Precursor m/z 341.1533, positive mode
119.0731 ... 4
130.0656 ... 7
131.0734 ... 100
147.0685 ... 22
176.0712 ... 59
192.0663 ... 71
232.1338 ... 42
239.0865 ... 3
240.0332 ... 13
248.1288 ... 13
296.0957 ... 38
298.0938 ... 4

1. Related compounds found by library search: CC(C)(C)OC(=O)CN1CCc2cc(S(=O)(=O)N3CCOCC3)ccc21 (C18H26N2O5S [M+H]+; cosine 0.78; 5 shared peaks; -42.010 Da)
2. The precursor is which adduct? [M+H]+
3. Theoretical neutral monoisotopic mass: 340.1457
4. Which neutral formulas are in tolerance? C16H24N2O4S (+1.0 ppm), C19H21ClN4 (+1.6 ppm), C17H20N6S (-2.9 ppm), C11H19F3N6O3 (-3.1 ppm), C16H21FN2O5 (+7.6 ppm); 57 CHNOPSFCl formulas within 10 ppm
5. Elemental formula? C16H24N2O4S
6. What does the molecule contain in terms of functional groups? ester, aniline nitrogen, sulfonamide, benzene ring
7. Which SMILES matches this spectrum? CN(C)S(=O)(=O)c1ccc2c(c1)CCN2CC(=O)OC(C)(C)C
8. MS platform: Bruker timsTOF Pro 2
9. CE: stepped 20/40/60 eV
10. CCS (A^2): 185.9
